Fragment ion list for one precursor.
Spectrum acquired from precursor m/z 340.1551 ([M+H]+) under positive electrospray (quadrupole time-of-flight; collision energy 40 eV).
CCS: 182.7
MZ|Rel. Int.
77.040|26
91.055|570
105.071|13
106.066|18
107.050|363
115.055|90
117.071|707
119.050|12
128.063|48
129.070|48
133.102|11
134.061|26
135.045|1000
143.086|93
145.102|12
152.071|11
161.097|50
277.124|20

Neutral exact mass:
339.1471
Fragmentation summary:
135.045 C8H7O2+, 117.071 C9H9+, 91.055 C7H7+
Loss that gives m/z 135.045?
C12H15NO2
Which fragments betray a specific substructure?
91.055 = benzyl/tropylium; 77.040 = phenyl
Give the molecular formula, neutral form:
C20H21NO4
Functional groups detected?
carboxylic acid; amide; benzene ring
Molecular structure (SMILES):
c1(CC2CCC(C(=O)NCc3ccc(C(=O)O)cc3)O2)ccccc1
